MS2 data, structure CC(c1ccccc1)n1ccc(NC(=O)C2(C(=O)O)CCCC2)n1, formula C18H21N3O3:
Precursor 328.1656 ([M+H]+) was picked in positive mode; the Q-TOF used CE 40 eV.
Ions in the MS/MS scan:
(105.0702,100)
(84.0557,27)
(110.0351,14)
(178.0987,10)
(206.0927,9)
(77.0391,7)
(160.0873,6)
(79.0543,6)
(103.0548,5)
(95.0490,3)
(67.0551,3)
Collision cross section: 179.3
